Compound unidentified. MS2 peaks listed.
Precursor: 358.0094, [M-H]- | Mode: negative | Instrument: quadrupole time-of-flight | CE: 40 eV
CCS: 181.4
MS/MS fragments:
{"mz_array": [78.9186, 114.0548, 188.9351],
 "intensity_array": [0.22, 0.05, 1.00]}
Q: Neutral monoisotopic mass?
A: 359.0168
Q: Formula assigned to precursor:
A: C14H14BrFNO4-
Q: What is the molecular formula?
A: C14H15BrFNO4
Q: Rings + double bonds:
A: 7
Q: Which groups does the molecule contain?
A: carboxylic acid, amide, benzene ring, pyrrolidine, aryl fluoride, aryl bromide
Q: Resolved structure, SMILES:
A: CC(Oc1ccc(F)cc1Br)C(=O)N1CCC(C(=O)O)C1
